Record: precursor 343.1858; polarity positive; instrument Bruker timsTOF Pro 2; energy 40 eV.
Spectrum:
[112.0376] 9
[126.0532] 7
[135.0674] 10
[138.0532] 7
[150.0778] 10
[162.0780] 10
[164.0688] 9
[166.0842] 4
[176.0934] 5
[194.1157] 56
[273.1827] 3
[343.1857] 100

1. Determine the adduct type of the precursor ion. [M+H]+
2. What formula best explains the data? C15H21F3N6
3. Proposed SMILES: C(F)(F)(F)CN1CCC(CCNc2ccc3nnc(C)n3n2)CC1
